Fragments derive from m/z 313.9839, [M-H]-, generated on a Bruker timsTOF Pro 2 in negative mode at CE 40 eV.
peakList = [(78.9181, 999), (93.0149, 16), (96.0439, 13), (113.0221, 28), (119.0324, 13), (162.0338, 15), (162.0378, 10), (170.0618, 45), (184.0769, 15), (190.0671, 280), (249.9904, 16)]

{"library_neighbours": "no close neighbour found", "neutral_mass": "314.9906", "formula": "C12H11BrFNO3", "fragments": "190.0671 C11H9FNO-; 78.9181 Br-", "smiles": "O=C(O)C1CCCN1C(=O)c1cc(F)cc(Br)c1"}
